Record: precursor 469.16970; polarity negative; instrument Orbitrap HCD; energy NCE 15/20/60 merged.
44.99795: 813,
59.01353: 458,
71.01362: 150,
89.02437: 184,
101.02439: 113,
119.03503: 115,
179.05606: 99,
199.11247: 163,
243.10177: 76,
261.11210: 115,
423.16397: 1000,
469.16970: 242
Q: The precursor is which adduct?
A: [M+HCOO]-
Q: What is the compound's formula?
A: C21H28O9
Q: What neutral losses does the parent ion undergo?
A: CH2O2 (formic acid from the adduct) to 423.16397
Q: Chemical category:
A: Organic oxygen compounds > Organooxygen compounds > Carbohydrates and carbohydrate conjugates
Q: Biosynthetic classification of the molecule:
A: Terpenoids / Sesquiterpenoids / Guaiane sesquiterpenoids
Q: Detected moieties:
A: lactone; ketone; alcohol; glycoside
Q: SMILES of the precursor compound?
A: CC1=C2C(=O)C=C(COC3OC(CO)C(O)C(O)C3O)C2C2OC(=O)C(C)C2CC1
Q: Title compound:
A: Crepidiaside B
